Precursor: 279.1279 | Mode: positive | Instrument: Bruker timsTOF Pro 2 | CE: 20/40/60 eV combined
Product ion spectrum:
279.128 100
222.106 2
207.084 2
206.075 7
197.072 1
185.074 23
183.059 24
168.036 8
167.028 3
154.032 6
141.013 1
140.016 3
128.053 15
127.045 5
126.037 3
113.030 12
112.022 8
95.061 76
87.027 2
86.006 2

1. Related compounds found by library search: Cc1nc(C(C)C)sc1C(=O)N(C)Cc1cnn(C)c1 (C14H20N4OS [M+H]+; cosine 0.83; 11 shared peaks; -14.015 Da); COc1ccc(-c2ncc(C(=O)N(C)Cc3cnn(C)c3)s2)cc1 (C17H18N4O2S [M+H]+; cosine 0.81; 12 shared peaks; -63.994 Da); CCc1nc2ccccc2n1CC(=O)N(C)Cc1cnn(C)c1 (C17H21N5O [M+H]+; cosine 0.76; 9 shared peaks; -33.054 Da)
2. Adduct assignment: [M+H]+
3. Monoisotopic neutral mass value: 278.1201
4. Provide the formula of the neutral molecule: C13H18N4OS
5. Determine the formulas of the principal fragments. 185.074 C8H13N2OS+; 183.059 C8H11N2OS+; 168.036 C7H8N2OS+; 154.032 C7H8NOS+; 128.053 C6H10NS+; 113.030 C5H7NS+; 112.022 C5H6NS+; 95.061 C5H7N2+
6. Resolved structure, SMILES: CC(C)c1ncc(C(=O)N(C)Cc2cnn(C)c2)s1
7. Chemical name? N-methyl-N-[(1-methyl-1H-pyrazol-4-yl)methyl]-2-(propan-2-yl)-1,3-thiazole-5-carboxamide
